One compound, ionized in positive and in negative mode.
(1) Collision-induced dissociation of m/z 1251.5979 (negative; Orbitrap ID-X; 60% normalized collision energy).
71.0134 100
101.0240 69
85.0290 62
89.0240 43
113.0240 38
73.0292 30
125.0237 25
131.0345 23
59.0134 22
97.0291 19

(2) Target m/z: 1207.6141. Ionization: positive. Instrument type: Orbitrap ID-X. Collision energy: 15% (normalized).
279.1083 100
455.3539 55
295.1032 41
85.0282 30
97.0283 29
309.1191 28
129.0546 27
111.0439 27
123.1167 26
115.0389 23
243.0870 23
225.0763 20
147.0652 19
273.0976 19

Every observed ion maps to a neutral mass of 1206.5997 from 1251.5979 as [M+HCOO]-, 1206.6068 from 1207.6141 as [M+H]+.
Formula	C58H94O26
Fragments	from the [M+H]+ precursor, 455.3539 C30H47O3+; 129.0546 C6H9O3+; 111.0439 C6H7O2+; 97.0283 C5H5O2+; 85.0282 C4H5O2+
Np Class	Terpenoids / Triterpenoids
Name	Jujuboside A
Smiles	CC(C)=CC1CC(C)(O)C2C3CCC4C5(C)CCC(OC6OCC(O)C(OC7OC(COC8OC(CO)C(O)C(O)C8O)C(O)C(O)C7OC7OCC(O)C(O)C7O)C6OC6OC(C)C(O)C(O)C6O)C(C)(C)C5CCC4(C)C34COC2(C4)O1
